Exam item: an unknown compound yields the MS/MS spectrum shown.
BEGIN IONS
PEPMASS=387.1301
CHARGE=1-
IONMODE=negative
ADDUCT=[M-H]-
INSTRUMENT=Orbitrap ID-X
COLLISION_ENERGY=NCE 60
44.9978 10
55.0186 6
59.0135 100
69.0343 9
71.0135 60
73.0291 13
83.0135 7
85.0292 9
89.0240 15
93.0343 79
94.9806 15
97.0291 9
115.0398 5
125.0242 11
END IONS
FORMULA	C17H24O10
SMILES	OCC1(O)COC(OCC2OC(Oc3ccccc3)C(O)C(O)C2O)C1O
